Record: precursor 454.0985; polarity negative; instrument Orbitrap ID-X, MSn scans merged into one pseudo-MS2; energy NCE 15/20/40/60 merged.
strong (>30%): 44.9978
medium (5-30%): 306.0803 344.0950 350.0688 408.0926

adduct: [M+HCOO]-
neutral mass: 409.1005
formula: C19H18ClF2N3O3
class: Organoheterocyclic compounds > Quinolines and derivatives > Quinoline carboxylic acids
smiles: NC1CN(c2c(F)cc3c(=O)c(C(=O)O)cn(C4CC4F)c3c2Cl)CC12CC2
name: Sitafloxacin
